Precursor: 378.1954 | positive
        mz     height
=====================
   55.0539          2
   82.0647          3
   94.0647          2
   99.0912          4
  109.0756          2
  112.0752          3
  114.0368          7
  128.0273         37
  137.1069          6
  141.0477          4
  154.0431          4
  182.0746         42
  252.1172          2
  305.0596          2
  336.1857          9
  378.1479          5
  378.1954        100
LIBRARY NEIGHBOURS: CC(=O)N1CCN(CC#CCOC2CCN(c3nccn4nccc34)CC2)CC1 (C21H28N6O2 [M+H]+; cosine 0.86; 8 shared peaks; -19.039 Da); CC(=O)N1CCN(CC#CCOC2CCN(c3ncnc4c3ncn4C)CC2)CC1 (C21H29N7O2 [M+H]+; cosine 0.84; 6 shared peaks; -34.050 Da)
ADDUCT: [M+H]+
CANDIDATE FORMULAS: C18H27N5O2S (-1.1 ppm), C13H27F4N5OS (+2.3 ppm), C17H31NO6S (+2.4 ppm); 27 CHNOPSFCl formulas within 5 ppm
FORMULA: C18H27N5O2S
FRAGMENTS: 336.1857 C16H26N5OS+; 182.0746 C8H12N3S+; 154.0431 C6H8N3S+; 141.0477 C6H9N2S+; 137.1069 C8H13N2+; 128.0273 C4H6N3S+; 99.0912 C5H11N2+
SMILES: CC(=O)N1CCN(CC#CCOC2CCN(c3nc(C)ns3)CC2)CC1
INSTRUMENT: Orbitrap ID-X
COLLISION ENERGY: merged NCE 20/45/60
